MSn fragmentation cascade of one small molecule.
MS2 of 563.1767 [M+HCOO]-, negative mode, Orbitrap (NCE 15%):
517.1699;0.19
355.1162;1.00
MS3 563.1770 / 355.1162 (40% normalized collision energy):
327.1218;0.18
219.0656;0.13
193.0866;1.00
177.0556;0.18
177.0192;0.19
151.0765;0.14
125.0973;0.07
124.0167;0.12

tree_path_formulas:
C27H31O13-, minus C7H12O7 gives C20H19O6-
Formula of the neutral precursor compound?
C26H30O11
To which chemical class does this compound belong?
Phenylpropanoids and polyketides > Flavonoids > Flavonoid glycosides
Deduced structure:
CC(C)=CCc1c(OC2OC(CO)C(O)C(O)C2O)cc(O)c2c1OC(c1ccc(O)cc1)C(O)C2=O
What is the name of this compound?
Phellamurin
Dominant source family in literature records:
Rutaceae
